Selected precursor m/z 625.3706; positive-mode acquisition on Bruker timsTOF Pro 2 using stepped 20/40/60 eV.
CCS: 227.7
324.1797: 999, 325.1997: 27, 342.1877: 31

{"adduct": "[2M+Na]+", "formula": "C16H23N5O"}
